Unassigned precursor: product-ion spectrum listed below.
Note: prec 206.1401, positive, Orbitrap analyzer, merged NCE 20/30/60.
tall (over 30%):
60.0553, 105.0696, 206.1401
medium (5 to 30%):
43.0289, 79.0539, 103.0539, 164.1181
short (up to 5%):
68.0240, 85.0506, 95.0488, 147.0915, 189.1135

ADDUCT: [M+H]+
FRAGMENTS: 105.0696 C8H9+; 103.0539 C8H7+; 79.0539 C6H7+; 60.0553 CH6N3+; 43.0289 CH3N2+
FORMULA: C10H15N5
GROUPS: guanidine; benzene ring
SMILES: NC(N)=NC(N)=NCCc1ccccc1
NAME: Phenformin
